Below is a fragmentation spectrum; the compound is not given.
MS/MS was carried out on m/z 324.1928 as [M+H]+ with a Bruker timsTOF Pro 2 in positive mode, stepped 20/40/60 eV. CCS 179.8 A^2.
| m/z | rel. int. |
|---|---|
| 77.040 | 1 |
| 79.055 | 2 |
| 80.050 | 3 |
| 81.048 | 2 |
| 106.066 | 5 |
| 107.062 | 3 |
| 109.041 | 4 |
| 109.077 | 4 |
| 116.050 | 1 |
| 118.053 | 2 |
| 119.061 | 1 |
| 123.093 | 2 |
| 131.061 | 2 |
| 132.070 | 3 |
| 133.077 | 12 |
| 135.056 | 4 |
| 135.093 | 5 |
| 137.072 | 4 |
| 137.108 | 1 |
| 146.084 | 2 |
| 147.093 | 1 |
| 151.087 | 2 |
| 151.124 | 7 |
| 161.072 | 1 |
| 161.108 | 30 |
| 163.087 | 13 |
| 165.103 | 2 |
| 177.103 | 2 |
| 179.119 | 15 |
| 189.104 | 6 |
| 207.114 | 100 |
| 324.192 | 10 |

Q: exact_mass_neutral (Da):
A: 323.1845
Q: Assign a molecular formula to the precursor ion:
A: C16H26N3O4+
Q: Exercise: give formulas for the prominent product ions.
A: 207.114 C11H15N2O2+, 189.104 C11H13N2O+, 179.119 C10H15N2O+, 163.087 C9H11N2O+, 161.108 C10H13N2+, 151.124 C9H15N2+, 135.093 C8H11N2+, 133.077 C8H9N2+
Q: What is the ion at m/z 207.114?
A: C11H15N2O2+
Q: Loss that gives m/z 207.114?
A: C5H11NO2
Q: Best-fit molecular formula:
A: C16H25N3O4
Q: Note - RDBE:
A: 6
Q: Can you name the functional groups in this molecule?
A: amide, methoxy, pyrazole
Q: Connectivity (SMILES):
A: CCn1cc(C(=O)NC2COCC2OC)c(C2CCOCC2)n1
